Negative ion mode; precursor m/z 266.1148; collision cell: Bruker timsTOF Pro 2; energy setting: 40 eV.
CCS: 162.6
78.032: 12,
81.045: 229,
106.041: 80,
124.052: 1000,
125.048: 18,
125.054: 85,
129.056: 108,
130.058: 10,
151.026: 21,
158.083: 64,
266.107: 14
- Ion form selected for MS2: [M-H]-
- Candidate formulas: C12H17N3O4 (+0.6 ppm), C13H18FN3S (+5.7 ppm), C12H20ClF2NO (+7.2 ppm), C11H20F2NO2P (+7.9 ppm), C12H17F4NO (-9.5 ppm); 16 CHNOPSFCl formulas within 10 ppm
- Which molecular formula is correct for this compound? C12H17N3O4
- Fragment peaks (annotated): 158.083 C7H12NO3-; 129.056 C6H9O3-; 124.052 C5H6N3O-; 106.041 C5H4N3-; 81.045 C4H5N2-
- Name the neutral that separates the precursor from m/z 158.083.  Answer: C5H4N2O
- Compound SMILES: Cc1cc(C(=O)NCC2(C(=O)O)CCOCC2)n[nH]1
- What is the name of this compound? 4-{[(5-methyl-1H-pyrazol-3-yl)formamido]methyl}oxane-4-carboxylic acid
